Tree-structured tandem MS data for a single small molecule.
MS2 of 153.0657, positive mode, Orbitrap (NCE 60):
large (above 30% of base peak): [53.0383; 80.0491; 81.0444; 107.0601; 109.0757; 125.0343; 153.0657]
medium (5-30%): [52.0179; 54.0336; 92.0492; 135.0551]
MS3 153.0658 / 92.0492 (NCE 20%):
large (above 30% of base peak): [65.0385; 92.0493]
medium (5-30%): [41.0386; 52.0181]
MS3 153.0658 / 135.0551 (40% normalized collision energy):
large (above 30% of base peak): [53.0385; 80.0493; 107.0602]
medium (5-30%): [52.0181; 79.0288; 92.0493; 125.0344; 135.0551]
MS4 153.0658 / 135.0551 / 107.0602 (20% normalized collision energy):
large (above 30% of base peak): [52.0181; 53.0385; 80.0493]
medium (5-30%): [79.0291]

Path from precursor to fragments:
C7H9N2O2+, minus CH3NO2 gives C6H6N+
C7H9N2O2+, minus H2O gives C7H7N2O+, minus CO gives C6H7N2+
Adduct: [M+H]+
Formula: C7H8N2O2
Smiles: O=C(O)c1cnc2n1CCC2
